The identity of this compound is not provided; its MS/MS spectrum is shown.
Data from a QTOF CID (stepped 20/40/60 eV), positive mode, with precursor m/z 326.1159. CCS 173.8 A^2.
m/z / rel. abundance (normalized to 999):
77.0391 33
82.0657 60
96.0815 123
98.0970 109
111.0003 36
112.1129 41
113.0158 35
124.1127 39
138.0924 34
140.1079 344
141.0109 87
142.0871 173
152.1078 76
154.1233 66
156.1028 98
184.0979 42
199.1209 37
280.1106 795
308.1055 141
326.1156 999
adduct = [M+H]+
formula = C16H20ClNO4
smiles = C1CN(C(=O)COc2ccccc2Cl)CCCC1CC(=O)O
